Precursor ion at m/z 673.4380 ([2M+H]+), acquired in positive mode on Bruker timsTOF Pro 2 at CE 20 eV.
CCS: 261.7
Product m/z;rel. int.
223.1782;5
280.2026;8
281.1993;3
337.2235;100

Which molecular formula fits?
C17H28N4O3
Putative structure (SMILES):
CNC(=O)NCC(=O)N1CCC2(CC1)CC2C(=O)N1CCCCC1
Identified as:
3-methyl-1-{2-oxo-2-[1-(piperidine-1-carbonyl)-6-azaspiro[2.5]octan-6-yl]ethyl}urea
